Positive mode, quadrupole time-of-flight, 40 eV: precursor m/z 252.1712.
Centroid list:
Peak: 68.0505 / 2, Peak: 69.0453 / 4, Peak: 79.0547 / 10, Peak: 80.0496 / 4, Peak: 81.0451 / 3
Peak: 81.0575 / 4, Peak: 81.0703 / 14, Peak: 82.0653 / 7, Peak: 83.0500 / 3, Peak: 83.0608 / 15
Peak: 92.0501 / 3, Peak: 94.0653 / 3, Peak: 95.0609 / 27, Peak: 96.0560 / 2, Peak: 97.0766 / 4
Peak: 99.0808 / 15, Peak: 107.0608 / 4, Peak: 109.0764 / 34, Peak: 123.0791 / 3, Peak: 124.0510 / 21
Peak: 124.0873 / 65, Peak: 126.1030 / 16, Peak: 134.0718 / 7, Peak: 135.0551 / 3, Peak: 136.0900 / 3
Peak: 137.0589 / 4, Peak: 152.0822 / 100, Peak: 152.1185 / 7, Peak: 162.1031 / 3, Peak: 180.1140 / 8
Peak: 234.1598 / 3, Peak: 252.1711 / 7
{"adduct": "[M+H]+", "neutral_mass": "251.1634", "precursor_ion": "C13H22N3O2+", "fragments": "152.0822 C7H10N3O+; 126.1030 C6H12N3+; 124.0873 C6H10N3+; 124.0510 C5H6N3O+; 109.0764 C6H9N2+; 99.0808 C6H11O+; 95.0609 C5H7N2+; 83.0608 C4H7N2+", "formula": "C13H21N3O2", "rdbe": "5", "groups": "amide, pyrazole", "smiles": "CCc1nn(C)cc1NC(=O)C1CCCOC1C"}
